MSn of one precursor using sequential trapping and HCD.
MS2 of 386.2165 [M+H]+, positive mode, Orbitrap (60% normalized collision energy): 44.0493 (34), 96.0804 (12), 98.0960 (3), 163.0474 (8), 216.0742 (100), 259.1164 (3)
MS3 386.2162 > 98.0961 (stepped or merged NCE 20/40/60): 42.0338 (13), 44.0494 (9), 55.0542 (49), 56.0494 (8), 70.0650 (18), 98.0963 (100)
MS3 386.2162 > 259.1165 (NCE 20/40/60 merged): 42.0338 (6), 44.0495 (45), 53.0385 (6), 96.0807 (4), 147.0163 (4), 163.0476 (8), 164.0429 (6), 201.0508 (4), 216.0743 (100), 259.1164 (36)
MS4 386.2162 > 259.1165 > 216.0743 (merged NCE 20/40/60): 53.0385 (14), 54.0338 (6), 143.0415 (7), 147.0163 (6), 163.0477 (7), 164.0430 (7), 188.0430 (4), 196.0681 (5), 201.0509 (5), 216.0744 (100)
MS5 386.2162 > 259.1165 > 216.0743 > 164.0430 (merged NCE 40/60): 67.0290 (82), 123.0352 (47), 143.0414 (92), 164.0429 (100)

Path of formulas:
C18H27F3N5O+ -(C12H15F3N4O)-> C6H12N+
C18H27F3N5O+ -(C7H13NO)-> C11H14F3N4+ -(C2H5N)-> C9H9F3N3+ -(C4H4)-> C5H5F3N3+
Q: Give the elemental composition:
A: C18H26F3N5O
Q: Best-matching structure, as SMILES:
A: O=C(CN1CCC(Nc2cc(C(F)(F)F)ncn2)CC1)N1CCCCCC1
